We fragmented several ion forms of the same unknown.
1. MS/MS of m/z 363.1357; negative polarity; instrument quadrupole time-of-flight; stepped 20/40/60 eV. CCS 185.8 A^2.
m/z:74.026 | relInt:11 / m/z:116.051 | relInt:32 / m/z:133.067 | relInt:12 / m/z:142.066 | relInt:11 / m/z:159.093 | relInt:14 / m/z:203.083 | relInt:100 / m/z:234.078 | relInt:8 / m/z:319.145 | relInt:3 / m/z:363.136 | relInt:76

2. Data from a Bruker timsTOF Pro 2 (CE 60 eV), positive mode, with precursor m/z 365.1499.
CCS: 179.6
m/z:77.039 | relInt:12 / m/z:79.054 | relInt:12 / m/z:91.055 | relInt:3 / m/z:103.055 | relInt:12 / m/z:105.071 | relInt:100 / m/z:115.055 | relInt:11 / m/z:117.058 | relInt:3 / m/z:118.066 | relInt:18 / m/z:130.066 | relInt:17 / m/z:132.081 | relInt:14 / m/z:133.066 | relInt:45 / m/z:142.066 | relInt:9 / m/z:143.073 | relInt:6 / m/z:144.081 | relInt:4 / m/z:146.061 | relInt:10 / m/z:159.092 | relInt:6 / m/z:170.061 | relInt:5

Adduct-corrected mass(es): 364.1430 from 363.1357 as [M-H]-; 364.1426 from 365.1499 as [M+H]+.
- Which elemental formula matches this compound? C21H20N2O4
- Label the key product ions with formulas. from the [M+H]+ precursor, 133.066 C9H9O+, 132.081 C9H10N+, 130.066 C9H8N+, 118.066 C8H8N+, 105.071 C8H9+
- State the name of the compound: 2-[(3,4-dihydro-2H-1-benzopyran-4-yl)formamido]-3-(1H-indol-3-yl)propanoic acid
- In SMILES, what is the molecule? O=C(O)C(Cc1c[nH]c2ccccc12)NC(=O)C1CCOc2ccccc21
